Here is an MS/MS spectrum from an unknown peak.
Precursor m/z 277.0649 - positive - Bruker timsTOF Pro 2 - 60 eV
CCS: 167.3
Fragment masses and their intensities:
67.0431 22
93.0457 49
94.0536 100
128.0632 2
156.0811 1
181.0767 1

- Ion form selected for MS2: [M+H]+
- State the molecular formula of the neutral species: C13H12N2O3S
- Candidate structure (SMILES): C1OCc2cc(S(=O)(=O)Nc3cccnc3)ccc21
